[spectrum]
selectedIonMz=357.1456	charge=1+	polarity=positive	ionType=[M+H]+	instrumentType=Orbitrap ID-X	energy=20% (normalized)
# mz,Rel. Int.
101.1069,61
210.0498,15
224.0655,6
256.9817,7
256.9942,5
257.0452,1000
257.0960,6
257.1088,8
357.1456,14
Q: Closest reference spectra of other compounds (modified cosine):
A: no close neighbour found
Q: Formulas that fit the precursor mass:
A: C16H21FN2O6 (-0.1 ppm), C20H24N2S2 (+0.7 ppm), C16H27ClF2O2S (-1.4 ppm), C19H20N2O5 (+3.1 ppm); 39 CHNOPSFCl formulas within 5 ppm
Q: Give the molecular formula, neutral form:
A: C20H24N2S2
Q: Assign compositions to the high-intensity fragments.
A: 257.0452 C15H13S2+, 101.1069 C5H13N2+
Q: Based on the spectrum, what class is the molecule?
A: Dibenzothiepins
Q: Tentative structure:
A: CSc1ccc2c(c1)C(N1CCN(C)CC1)Cc1ccccc1S2
